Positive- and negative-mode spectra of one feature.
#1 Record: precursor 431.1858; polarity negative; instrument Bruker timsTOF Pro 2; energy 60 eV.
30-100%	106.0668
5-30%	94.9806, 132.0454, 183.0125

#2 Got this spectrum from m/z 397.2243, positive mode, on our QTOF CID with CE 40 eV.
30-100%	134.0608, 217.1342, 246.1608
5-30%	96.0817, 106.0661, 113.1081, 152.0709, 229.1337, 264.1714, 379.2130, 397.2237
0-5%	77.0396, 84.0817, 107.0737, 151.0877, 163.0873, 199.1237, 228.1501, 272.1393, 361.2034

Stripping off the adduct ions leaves 396.2164 from 431.1858 as [M+Cl]-; 396.2170 from 397.2243 as [M+H]+.
Best-fit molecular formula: C22H28N4O3. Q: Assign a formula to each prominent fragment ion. from the [M+Cl]- precursor, 132.0454 C8H6NO-; 106.0668 C7H8N-. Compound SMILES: Cc1ccncc1CC(=O)NCC1(O)CCN(C(=O)Cc2cnccc2C)CC1.
